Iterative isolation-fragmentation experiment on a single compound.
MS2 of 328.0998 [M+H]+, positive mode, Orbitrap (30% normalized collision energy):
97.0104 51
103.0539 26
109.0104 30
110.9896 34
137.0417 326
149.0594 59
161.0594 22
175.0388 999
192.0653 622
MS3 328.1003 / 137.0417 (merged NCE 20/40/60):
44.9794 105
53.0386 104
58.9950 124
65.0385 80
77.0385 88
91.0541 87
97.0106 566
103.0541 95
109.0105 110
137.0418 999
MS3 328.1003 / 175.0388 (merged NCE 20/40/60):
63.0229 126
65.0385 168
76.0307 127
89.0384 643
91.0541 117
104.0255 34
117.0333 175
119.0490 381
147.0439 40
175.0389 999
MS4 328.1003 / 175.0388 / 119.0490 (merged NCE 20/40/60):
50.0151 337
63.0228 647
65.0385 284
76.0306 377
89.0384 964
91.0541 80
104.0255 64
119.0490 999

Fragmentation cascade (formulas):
C18H18NO3S+, minus C10H9NO3 gives C8H9S+
C18H18NO3S+, minus C8H11NS gives C10H7O3+, minus C2O2 gives C8H7O+
1. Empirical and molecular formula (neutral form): C18H17NO3S
2. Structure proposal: COc1cccc2cc(C(=O)NCC3(c4ccsc4)CC3)oc12
